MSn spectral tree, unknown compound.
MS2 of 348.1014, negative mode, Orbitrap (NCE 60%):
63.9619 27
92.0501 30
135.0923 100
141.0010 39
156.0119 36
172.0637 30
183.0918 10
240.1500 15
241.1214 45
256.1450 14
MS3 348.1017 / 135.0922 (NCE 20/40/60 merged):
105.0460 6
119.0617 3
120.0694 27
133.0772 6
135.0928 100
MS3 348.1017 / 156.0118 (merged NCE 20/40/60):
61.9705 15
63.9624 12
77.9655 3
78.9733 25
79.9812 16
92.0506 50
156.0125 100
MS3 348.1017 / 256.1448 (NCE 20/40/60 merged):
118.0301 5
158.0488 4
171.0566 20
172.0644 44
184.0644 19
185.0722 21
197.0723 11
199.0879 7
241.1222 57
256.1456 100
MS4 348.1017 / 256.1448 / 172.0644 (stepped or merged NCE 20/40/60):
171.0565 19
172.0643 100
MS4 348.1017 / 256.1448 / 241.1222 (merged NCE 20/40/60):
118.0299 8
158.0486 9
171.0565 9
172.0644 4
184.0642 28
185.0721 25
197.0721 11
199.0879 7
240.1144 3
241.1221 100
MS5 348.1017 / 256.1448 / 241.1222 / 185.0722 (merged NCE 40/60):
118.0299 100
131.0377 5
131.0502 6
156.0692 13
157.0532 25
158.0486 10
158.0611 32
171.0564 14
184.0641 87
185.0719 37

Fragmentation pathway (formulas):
C16H18N3O4S-, minus C8H7NO4S gives C8H11N2-
C16H18N3O4S-, minus C10H12N2O2 gives C6H6NO2S-
{"adduct": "[M-H]-", "formula": "C16H19N3O4S", "smiles": "Cc1[nH]c(C2CCN(S(=O)(=O)c3ccccc3)CC2)nc1C(=O)O"}
